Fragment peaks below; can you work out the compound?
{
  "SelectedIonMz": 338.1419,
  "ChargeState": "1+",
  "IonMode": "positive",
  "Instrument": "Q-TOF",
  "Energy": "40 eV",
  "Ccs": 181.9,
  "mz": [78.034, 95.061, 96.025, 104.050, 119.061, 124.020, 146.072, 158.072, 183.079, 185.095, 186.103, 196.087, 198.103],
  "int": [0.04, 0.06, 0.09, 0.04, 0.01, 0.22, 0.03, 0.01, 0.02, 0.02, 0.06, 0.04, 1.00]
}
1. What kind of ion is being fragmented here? [M+H]+
2. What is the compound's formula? C18H16FN5O
3. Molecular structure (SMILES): O=C(c1cncc(F)c1)N1CCCC1c1nc(-c2ccccc2)n[nH]1
